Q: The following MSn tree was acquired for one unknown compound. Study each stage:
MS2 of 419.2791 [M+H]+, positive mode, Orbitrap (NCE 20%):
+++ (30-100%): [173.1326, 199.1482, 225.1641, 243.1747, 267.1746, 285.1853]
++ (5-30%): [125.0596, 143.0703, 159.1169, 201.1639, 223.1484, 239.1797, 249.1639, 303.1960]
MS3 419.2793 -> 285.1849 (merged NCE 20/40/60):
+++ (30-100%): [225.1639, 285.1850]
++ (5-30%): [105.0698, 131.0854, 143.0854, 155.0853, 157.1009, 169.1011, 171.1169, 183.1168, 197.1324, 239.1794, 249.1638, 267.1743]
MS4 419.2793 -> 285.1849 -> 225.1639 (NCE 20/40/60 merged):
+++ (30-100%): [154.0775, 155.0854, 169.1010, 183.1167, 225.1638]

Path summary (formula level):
C25H39O5+ -(C6H14O3)-> C19H25O2+ -(C2H4O2)-> C17H21+
Formula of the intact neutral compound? C25H38O5. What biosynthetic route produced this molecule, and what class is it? Polyketides; Cyclic polyketides. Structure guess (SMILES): CCC(C)(C)C(=O)OC1CC(C)C=C2C=CC(C)C(CCC3CC(O)CC(=O)O3)C21. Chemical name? simvastatin. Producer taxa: Neosartorya udagawae, Aspergillus udagawae.
